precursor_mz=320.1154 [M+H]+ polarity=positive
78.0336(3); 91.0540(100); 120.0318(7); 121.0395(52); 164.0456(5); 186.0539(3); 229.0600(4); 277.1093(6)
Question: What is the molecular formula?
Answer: C17H13N5O2
Question: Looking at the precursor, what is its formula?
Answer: C17H14N5O2+
Question: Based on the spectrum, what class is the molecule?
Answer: Organic oxygen compounds > Organooxygen compounds > Ethers
Question: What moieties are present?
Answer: benzene ring, pyridine, pyrazole, pyrimidine
Question: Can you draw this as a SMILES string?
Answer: O=c1nc(Oc2cnn(Cc3ccccc3)c2)[nH]c2cnccc12
Question: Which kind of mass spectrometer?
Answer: Orbitrap ID-X
Question: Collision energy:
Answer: NCE 45%
